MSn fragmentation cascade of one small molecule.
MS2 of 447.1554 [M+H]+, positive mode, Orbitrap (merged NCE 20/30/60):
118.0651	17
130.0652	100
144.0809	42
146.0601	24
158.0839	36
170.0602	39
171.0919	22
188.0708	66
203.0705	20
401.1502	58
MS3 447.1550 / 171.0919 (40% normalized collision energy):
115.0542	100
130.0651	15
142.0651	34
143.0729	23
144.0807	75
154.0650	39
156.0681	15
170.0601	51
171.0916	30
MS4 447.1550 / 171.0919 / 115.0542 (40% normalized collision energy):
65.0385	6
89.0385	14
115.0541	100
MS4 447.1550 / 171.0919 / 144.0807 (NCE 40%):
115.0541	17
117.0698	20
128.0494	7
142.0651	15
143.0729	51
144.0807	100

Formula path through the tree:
C25H23N2O6+, minus C14H12O6 gives C11H11N2+, minus C2H4N2 gives C9H7+
C25H23N2O6+, minus C14H12O6 gives C11H11N2+, minus CHN gives C10H10N+
- Formula: C25H22N2O6
- Which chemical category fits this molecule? Carboxylic acids and derivatives / Amino acids, peptides, and analogues
- Propose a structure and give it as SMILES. O=C(COc1ccc2c3c(c(=O)oc2c1)CCC3)NC(Cc1c[nH]c2ccccc12)C(=O)O
